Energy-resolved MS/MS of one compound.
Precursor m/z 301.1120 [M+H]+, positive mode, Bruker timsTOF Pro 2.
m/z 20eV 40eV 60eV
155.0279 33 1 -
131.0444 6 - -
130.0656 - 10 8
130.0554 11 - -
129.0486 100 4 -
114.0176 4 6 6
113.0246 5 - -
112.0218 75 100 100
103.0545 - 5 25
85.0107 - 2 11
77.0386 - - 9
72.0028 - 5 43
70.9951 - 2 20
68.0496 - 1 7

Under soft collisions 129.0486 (C5H9N2S+) leads; under hard collisions 112.0218 (C5H6NS+) leads.
1. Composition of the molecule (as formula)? C15H16N4OS
2. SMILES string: Cc1csc(CNC(=O)NC(C)c2ccc(C#N)cc2)n1
